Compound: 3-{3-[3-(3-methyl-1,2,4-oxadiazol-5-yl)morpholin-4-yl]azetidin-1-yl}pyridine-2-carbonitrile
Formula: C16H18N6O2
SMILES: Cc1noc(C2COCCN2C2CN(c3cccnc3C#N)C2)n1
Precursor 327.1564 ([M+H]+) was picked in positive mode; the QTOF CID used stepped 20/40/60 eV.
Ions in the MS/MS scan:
Moderate (5-30%):
130.041 [C7H4N3+] / 112.076 [C6H10NO+] / 158.072 [C9H8N3+] / 105.045 [C6H5N2+] / 103.029 [C6H3N2+] / 167.082 [C8H11N2O2+] / 111.068 / 201.078 [C10H9N4O+] / 78.034 [C5H4N+]
Major (30-100%):
243.124 [C13H15N4O+] / 132.056 [C7H6N3+] / 286.130 [C14H16N5O2+]
